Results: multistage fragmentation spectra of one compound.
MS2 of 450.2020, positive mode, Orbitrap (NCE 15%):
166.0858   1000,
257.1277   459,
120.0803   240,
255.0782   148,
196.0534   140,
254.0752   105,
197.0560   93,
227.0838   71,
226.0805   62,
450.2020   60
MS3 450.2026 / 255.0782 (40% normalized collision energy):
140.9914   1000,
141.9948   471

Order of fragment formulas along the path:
C25H28N3O5+, minus C11H17NO2 gives C14H11N2O3+
- What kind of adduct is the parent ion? [M+H]+
- Formula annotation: C25H27N3O5
- Identify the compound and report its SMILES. O=C(NC(Cc1ccccc1)C(=O)O)C1CCC(Cn2c(=O)[nH]c3ccccc3c2=O)CC1
